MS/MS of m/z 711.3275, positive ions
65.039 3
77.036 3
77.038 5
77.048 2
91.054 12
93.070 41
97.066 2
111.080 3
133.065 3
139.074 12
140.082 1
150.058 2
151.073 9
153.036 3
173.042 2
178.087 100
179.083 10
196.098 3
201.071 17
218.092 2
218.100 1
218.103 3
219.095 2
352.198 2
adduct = [2M+H]+
neutral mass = 355.1595
formula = C18H23F2NO4
fragments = 178.087 C10H12NO2+, 139.074 C8H11O2+, 93.070 C7H9+
rdbe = 7
groups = amide, benzene ring
smiles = CCOc1cccc(CNC(=O)C2CC23CCOCC3)c1OC(F)F
instrument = Bruker timsTOF Pro 2
collision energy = 60 eV
ccs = 264.8
